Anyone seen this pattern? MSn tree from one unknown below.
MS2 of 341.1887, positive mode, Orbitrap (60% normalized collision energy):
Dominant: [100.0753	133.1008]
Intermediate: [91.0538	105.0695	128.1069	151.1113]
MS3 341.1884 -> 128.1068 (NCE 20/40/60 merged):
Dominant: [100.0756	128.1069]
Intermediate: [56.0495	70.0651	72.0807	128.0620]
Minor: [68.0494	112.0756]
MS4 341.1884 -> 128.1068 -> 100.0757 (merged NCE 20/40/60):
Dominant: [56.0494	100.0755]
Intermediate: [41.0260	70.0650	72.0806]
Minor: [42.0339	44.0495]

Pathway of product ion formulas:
C17H29N2O3S+ -(C10H15NO2S)-> C7H14NO+ -(C2H4)-> C5H10NO+
ADDUCT: [M+H]+
FORMULA: C17H28N2O3S
SMILES: O1CCN(CCCNS(=O)(=O)c2c(C)c(C)cc(C)c2C)CC1
